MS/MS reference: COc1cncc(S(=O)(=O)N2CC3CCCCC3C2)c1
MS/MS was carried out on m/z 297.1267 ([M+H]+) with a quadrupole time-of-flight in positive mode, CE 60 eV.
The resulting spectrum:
109.052 -> 100 C6H7NO+
95.086 -> 42 C7H11+
124.112 -> 33 C8H14N+
80.049 -> 23 C5H6N+
98.060 -> 17
95.036 -> 15 C5H5NO+
67.042 -> 15 C4H5N+
79.042 -> 14 C5H5N+
81.070 -> 10 C6H9+
126.056 -> 9
82.029 -> 8
67.054 -> 8 C5H7+
CCS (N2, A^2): 171.6
